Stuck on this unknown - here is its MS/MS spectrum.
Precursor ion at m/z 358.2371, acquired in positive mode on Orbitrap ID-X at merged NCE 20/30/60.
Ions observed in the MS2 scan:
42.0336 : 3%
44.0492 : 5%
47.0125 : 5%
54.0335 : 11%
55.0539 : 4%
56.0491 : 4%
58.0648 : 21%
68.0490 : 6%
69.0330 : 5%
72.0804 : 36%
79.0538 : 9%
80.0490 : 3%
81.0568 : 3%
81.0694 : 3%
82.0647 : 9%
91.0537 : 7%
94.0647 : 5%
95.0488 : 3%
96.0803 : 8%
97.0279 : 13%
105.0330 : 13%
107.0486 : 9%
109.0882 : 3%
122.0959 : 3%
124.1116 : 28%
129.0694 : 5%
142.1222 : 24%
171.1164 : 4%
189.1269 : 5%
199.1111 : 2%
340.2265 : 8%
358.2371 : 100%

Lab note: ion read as [M+H]+, so M = 358.2371 - 1.0073 = 357.2298 Da.
5 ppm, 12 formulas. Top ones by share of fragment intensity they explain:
C16H32N5O2P +1.3 ppm, 93%
C22H31NO3 -1.6 ppm, 100%
C15H28FN7O2 +2.7 ppm, 93%
Formula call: C22H31NO3 | -1.6 ppm | RDBE 8
Diagnostic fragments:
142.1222 C8H16NO+, loss of C14H16O2
124.1116 C8H14N+, loss of C14H18O3
105.0330 C7H5O+, loss of C15H27NO2
97.0279 C5H5O2+, loss of C17H27NO
72.0804 C4H10N+, loss of C18H22O3
58.0648 C3H8N+, loss of C19H24O3
54.0335 C3H4N+, loss of C19H28O3
What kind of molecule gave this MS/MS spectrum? Benzenoids > Benzene and substituted derivatives
Record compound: oxybutynin [C22H31NO3] CCN(CC)CC#CCOC(=O)C(O)(c1ccccc1)C1CCCCC1
